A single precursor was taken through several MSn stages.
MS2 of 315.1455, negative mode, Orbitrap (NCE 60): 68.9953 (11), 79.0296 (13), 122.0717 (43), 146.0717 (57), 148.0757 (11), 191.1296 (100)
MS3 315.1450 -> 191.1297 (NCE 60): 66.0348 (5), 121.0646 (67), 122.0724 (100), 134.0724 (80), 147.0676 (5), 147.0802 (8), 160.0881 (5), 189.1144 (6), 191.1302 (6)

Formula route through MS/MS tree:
C16H19N4O3- -(C6H4O3)-> C10H15N4-
Q: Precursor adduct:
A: [M-H]-
Q: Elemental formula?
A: C16H20N4O3
Q: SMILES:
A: Cc1nn(C)c2ncc(C(=O)N3CCCC(CC(=O)O)C3)cc12
